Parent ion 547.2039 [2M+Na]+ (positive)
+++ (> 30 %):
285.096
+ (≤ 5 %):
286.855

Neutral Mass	262.1066
Formula	C12H14N4O3
Fragments	285.096 C12H14N4NaO3+
Instrument	Bruker timsTOF Pro 2
Collision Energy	40 eV
Ccs	222.9
